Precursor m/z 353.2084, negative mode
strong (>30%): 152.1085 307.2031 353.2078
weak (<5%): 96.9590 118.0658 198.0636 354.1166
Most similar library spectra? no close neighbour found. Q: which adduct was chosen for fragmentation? [M+HCOO]-. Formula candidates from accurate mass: C17H28N2O3 (+0.7 ppm), C12H29ClN6O (+3.4 ppm), C15H25FN6 (-7.4 ppm), C17H28F4 (-8.2 ppm); 14 CHNOPSFCl formulas within 10 ppm. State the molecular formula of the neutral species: C17H28N2O3. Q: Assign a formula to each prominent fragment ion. 307.2031 C17H27N2O3-; 152.1085 C9H14NO-. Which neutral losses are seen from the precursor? CH2O2 (formic acid from the adduct) to 307.2031. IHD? 5. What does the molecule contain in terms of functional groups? urea; furan. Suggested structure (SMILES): CC(NC(=O)NC(c1ccco1)C(C)(C)C)C1CCOCC1. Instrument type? Bruker timsTOF Pro 2. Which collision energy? stepped 20/40/60 eV. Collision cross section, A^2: 188.5.
